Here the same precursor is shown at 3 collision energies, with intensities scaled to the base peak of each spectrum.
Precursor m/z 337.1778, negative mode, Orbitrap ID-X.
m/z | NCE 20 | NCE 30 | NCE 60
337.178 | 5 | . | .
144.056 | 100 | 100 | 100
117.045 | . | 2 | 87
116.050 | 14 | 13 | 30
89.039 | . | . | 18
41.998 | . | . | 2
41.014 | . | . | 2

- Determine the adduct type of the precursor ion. [M-H]-
- Which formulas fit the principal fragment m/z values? 144.056 C8H6N3-; 117.045 C7H5N2-
- Molecular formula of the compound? C18H22N6O
- 2D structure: CC(C)c1cc(C(=O)NCCn2cc(-c3ccccc3)nn2)n(C)n1
